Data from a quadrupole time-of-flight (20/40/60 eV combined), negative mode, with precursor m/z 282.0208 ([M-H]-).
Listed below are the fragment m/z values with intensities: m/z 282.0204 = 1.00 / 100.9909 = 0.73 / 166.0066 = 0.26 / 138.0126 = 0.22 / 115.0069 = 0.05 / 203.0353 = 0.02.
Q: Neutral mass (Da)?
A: 283.0279
Q: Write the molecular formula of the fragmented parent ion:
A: C12H10Cl2N3O-
Q: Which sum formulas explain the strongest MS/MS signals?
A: 166.0066 C8H5ClNO-, 138.0126 C7H5ClN-, 100.9909 C3H2ClN2-
Q: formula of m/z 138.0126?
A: C7H5ClN-
Q: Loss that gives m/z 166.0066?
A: C4H5ClN2
Q: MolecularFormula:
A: C12H11Cl2N3O
Q: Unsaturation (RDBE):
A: 8
Q: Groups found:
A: amide; benzene ring; pyrazole; aryl chloride
Q: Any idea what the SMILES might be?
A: O=C(Cn1cc(Cl)cn1)NCc1ccc(Cl)cc1
